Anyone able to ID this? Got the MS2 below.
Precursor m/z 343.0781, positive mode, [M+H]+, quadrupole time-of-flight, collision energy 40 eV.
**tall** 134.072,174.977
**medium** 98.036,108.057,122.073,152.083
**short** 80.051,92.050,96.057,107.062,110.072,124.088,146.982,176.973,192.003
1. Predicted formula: C14H13ClF2N4O2
2. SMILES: O=C(NCC1CCC(c2ncn[nH]2)O1)c1c(F)ccc(F)c1Cl
